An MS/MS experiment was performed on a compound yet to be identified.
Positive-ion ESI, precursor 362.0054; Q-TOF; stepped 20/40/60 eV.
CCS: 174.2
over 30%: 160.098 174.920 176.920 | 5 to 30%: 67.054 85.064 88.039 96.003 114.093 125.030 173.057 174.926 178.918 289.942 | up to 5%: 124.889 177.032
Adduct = [M+H]+
Formula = C13H16BrNO4S
Groups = carboxylic acid, amide, thiophene, aryl bromide
Smiles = O=C(O)CN(C(=O)Cc1ccc(Br)s1)C1CCOCC1
Name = 2-[2-(5-bromothiophen-2-yl)-N-(oxan-4-yl)acetamido]acetic acid
